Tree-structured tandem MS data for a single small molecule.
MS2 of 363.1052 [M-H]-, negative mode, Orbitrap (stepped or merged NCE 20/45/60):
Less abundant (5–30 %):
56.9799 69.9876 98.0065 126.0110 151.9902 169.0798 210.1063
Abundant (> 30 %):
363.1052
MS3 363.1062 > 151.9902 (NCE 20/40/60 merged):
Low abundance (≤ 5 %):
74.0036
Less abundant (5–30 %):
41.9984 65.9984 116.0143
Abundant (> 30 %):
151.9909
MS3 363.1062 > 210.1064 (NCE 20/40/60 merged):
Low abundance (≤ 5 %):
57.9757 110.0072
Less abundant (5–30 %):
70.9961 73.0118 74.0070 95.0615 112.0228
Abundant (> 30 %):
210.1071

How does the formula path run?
C17H20ClN4OS- -(C10H17N3S)-> C7H3ClNO-
C17H20ClN4OS- -(C7H4ClNO)-> C10H16N3S-
{"formula": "C17H21ClN4OS", "smiles": "Cc1nc(CN2CCCN(C(=O)Nc3cccc(Cl)c3)CC2)cs1"}
